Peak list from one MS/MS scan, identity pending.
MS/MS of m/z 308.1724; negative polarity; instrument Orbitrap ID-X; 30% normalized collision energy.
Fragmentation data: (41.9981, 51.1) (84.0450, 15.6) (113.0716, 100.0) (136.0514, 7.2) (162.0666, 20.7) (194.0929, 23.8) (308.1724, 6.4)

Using [M-H]-, the arithmetic 308.1724 + 1.0073 gives 309.1797 Da for M.
Formula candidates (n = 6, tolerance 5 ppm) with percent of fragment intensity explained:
C14H31NO2S2 +0.2 ppm, 31%
C12H25F2N5S -0.6 ppm, 0%
C14H23N5O3 -1.3 ppm, 100%
C9H24ClN9O +1.4 ppm, 87%
C13H27NO7 +3.0 ppm, 31%
Fragment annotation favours C14H23N5O3, with a -1.3 ppm error and RDBE of 6.
Product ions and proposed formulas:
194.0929 C9H12N3O2-, loss of C5H10N2O
162.0666 C8H8N3O-, loss of C6H14N2O2
136.0514 C6H6N3O-, loss of C8H16N2O2
113.0716 C5H9N2O-, loss of C9H13N3O2
84.0450 C4H6NO-, loss of C10H16N4O2
41.9981 CNO-, loss of C13H22N4O2; cyanate
Name: N-[1-(2-methoxyethyl)-3,5-dimethyl-1H-pyrazol-4-yl]-2-methyl-3-oxopiperazine-1-carboxamide; Formula: C14H23N5O3; SMILES: COCCn1nc(C)c(NC(=O)N2CCNC(=O)C2C)c1C
A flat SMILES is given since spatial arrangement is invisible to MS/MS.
